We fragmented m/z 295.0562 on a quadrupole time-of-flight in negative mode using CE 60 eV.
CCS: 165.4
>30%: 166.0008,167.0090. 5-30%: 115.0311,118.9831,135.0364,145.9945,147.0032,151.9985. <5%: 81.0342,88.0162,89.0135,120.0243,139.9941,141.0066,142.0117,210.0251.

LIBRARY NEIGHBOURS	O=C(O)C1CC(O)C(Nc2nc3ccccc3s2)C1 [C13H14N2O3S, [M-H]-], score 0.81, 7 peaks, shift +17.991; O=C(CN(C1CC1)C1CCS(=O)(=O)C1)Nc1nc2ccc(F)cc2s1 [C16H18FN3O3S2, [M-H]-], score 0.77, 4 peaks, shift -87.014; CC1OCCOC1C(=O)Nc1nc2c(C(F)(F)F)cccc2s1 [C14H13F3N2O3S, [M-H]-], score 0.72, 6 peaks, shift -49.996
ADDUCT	[M-H]-
CANDIDATE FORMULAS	C13H13FN2O3S (+1.3 ppm), C13H11ClF2N4 (-1.9 ppm), C16H9F5 (+3.5 ppm); 60 CHNOPSFCl formulas within 10 ppm
FORMULA	C13H13FN2O3S
PRECURSOR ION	C13H12FN2O3S-
FRAGMENTS	167.0090 C7H4FN2S-, 166.0008 C7H3FN2S-, 145.9945 C7H2N2S-
RDBE	8
SMILES	O=C(O)C1CC(O)C(Nc2nc3cccc(F)c3s2)C1
